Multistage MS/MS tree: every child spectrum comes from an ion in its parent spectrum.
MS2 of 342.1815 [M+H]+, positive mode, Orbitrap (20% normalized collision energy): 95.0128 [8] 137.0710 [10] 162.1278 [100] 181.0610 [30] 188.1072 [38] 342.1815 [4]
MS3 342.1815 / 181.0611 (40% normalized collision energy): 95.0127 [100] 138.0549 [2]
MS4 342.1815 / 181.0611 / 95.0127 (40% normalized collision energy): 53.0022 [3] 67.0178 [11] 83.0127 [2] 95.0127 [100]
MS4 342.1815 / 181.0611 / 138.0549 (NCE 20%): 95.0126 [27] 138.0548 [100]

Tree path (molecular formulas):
C19H24N3O3+, minus C11H15N gives C8H9N2O3+, minus C3H6N2O gives C5H3O2+
C19H24N3O3+, minus C11H15N gives C8H9N2O3+, minus CHNO gives C7H8NO2+
From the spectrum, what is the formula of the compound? C19H23N3O3
Enter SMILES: O=C(NCCNC(=O)N1CCCC1Cc1ccccc1)c1ccco1
